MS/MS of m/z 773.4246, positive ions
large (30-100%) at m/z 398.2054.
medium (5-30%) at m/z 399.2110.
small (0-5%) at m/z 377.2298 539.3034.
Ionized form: [2M+Na]+
Mass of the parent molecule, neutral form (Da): 375.2158
Write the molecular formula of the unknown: C20H29N3O4
Identify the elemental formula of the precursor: C40H58N6NaO8+
Instrument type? Bruker timsTOF Pro 2
Collision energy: 60 eV
